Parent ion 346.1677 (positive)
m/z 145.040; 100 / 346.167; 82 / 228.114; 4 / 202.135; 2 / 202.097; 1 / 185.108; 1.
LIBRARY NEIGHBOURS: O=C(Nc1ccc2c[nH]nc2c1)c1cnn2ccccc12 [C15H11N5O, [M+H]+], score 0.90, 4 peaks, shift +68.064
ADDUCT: [M+H]+
CANDIDATE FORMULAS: C9H27N7O3S2 (-3.6 ppm), C20H19N5O (+4.2 ppm), C9H25ClFN9S (-6.4 ppm), C12H27NO10 (-8.9 ppm); 47 CHNOPSFCl formulas within 10 ppm
FORMULA: C20H19N5O
RDBE: 14
SMILES: N#Cc1ccccc1N1CCCN(C(=O)c2cccc3cn[nH]c23)CC1
INSTRUMENT: Bruker timsTOF Pro 2
COLLISION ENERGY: 20 eV
CCS: 177.8
